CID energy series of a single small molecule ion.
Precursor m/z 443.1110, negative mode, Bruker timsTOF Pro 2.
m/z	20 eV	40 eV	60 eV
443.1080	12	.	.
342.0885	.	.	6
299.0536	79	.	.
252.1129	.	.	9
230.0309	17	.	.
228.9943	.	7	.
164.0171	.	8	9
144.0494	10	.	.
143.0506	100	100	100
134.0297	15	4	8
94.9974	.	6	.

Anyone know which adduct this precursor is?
[M-H]-
Give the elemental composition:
C22H24N2O4S2
Top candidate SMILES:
O=C(Cc1ccc(S(=O)(=O)N2CCCC2)s1)NCCOc1ccc2ccccc2c1
